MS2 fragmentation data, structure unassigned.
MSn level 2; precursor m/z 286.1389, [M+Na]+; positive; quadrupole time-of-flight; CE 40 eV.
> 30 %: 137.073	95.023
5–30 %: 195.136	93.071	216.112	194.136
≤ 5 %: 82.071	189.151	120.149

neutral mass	263.1495
precursor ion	C11H17N7NaO+
fragments	216.112 C10H15N3NaO+, 137.073 C7H9N2O+, 95.023 C4H3N2O+
formula	C11H17N7O
rdbe	7
groups	amide; pyrazole
smiles	CC(C)n1ccc(C(=O)NC(C)(C)c2nnn[nH]2)n1
name	1-(propan-2-yl)-N-[2-(1H-1,2,3,4-tetrazol-5-yl)propan-2-yl]-1H-pyrazole-3-carboxamide
